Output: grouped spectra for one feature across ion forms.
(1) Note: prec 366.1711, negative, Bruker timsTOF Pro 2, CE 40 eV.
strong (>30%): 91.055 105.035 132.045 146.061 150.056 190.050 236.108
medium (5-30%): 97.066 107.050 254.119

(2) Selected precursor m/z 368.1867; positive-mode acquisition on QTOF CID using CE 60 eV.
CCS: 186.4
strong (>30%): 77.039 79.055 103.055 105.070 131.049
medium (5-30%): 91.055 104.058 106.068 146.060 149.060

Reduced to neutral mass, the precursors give 367.1784 from 366.1711 as [M-H]-; 367.1794 from 368.1867 as [M+H]+.
{"formula": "C22H25NO4", "fragments": "from the [M-H]- precursor, 236.108 C16H14NO-, 150.056 C8H8NO2-, 146.061 C9H8NO-, 132.045 C8H6NO-, 91.055 C7H7-", "smiles": "O=C(O)c1cccc(CCNC(=O)C(OC2CCCC2)c2ccccc2)c1", "name": "3-{2-[2-(cyclopentyloxy)-2-phenylacetamido]ethyl}benzoic acid"}
